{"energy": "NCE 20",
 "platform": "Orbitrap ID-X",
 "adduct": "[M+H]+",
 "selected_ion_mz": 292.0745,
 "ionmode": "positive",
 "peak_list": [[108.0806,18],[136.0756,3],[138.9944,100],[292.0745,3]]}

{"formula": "C15H14ClNO3", "precursor_ion": "C15H15ClNO3+", "fragments": "138.9944 C7H4ClO+, 108.0806 C7H10N+", "class": "Organic oxygen compounds > Organooxygen compounds > Carbonyl compounds", "groups": "carboxylic acid, ketone, benzene ring, aryl chloride", "smiles": "O=C(c1ccc(Cl)cc1)c1c(C)cc(CC(=O)O)n1C", "name": "zomepirac"}
